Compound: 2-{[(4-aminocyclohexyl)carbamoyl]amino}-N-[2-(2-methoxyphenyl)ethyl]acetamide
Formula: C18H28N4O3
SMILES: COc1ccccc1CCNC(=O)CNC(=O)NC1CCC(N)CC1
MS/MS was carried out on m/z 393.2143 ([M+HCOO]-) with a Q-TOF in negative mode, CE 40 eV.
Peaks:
207.1129 (1000) = C11H15N2O2-
175.0891 (265) = C10H11N2O-
175.0853 (267)
121.0651 (70) = C8H9O-
118.0646 (279) = C8H8N-
106.0453 (65)
106.0417 (470)
Collision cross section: 195.8
